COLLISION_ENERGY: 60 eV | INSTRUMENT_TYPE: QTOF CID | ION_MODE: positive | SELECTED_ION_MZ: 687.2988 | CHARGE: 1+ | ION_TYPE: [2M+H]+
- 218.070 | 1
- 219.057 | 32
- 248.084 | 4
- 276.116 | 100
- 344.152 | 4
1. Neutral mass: 343.1445
2. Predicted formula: C17H18FN5O2
